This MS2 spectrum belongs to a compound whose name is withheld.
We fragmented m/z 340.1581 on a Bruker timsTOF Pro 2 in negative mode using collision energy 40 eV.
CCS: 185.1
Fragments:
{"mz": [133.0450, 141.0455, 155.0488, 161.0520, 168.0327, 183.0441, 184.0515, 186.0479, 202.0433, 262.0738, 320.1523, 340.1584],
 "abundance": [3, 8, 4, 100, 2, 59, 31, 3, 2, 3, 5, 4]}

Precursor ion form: [M-H]-
Provide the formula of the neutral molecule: C18H20FN5O
Propose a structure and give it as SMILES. CC(NC(=O)c1c[nH]nc1-c1ccccc1F)c1cnn(C(C)C)c1
